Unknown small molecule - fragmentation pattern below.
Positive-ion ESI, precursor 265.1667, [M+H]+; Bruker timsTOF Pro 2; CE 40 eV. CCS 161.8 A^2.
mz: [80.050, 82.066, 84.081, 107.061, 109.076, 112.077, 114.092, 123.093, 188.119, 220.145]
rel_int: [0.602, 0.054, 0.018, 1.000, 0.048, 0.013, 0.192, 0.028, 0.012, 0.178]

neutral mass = 264.1586
precursor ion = C13H21N4O2+
fragments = 114.092 C6H12NO+, 107.061 C6H7N2+, 80.050 C5H6N+
formula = C13H20N4O2
rdbe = 6
groups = amide, methoxy, tertiary amine, pyrrolidine, pyrimidine
smiles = COCC1(C(N)=O)CCCN1Cc1cnc(C)nc1
